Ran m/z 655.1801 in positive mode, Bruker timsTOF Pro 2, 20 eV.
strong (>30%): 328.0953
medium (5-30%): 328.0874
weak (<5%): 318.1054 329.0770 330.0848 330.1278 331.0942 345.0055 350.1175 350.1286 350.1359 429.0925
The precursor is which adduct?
[2M+H]+
Monoisotopic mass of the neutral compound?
327.0853
From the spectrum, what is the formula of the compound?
C14H15F2N3O2S
